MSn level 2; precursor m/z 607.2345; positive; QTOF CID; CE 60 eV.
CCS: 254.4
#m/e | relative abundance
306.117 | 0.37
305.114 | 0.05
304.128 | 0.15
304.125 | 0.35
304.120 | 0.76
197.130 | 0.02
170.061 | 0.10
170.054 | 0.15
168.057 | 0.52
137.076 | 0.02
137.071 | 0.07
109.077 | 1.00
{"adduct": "[2M+H]+", "formula": "C16H18ClN3O", "smiles": "Cc1n[nH]c(C)c1CC(=O)N1CCc2cccc(Cl)c2C1"}
